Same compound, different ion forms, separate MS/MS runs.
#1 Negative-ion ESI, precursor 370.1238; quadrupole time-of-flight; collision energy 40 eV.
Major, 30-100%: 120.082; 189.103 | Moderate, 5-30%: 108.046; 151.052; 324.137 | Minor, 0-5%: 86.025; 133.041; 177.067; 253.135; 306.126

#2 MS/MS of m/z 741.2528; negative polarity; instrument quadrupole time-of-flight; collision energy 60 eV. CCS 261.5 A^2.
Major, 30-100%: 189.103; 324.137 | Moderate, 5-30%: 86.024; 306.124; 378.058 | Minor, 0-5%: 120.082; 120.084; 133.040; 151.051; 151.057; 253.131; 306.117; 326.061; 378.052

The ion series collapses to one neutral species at 371.1311 from 370.1238 as [M-H]-; 371.1300 from 741.2528 as [2M-H]-.
Question: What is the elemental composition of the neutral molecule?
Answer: C19H21N3O3S
Question: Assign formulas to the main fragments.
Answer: from the [M-H]- precursor, 324.137 C18H18N3O3-, 189.103 C11H13N2O-, 151.052 C7H7N2O2-, 120.082 C8H10N-, 108.046 C6H6NO-
Question: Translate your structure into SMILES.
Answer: Cc1ccc(C(=O)N2CSCC2C(=O)Nc2ccc(C)c(C)c2)c(=O)[nH]1
